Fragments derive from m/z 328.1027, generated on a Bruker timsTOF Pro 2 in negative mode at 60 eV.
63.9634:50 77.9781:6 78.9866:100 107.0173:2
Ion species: [M-H]-
Candidate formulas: C15H20FNO4S (+0.8 ppm), C12H21F2NO5S (-2.7 ppm), C10H21ClFN5O2S (+3.4 ppm), C11H20FNO9 (-6.8 ppm); 52 CHNOPSFCl formulas within 10 ppm
State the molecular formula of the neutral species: C15H20FNO4S
SMILES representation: CCS(=O)(=O)CC(=O)NCC1CCOC1c1ccc(F)cc1
